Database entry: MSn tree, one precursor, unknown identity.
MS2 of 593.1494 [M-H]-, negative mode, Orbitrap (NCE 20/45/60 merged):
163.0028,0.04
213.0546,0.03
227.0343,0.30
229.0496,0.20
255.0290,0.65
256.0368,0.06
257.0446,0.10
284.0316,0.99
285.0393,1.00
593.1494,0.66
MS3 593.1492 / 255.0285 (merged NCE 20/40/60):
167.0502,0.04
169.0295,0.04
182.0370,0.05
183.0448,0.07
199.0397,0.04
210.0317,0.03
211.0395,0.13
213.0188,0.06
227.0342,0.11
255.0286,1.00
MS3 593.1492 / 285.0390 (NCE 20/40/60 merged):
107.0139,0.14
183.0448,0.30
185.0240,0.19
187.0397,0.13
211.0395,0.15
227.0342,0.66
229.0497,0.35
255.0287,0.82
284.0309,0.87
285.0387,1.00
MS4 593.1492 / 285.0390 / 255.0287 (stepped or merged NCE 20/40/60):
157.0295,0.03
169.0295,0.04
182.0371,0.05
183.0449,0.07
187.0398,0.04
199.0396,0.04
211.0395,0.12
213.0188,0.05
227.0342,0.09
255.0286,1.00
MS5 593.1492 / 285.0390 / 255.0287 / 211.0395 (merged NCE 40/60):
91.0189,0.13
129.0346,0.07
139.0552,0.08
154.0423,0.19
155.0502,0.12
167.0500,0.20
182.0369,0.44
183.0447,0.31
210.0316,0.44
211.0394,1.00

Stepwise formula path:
C27H29O15-, minus C13H22O10 gives C14H7O5-
C27H29O15-, minus C12H20O9 gives C15H9O6-, minus CH2O gives C14H7O5-, minus CO2 gives C13H7O3-
FORMULA	C27H30O15
SMILES	CC1OC(OCC2OC(Oc3c(-c4ccc(O)cc4)oc4cc(O)cc(O)c4c3=O)C(O)C(O)C2O)C(O)C(O)C1O
NAME	Nicotiflorin
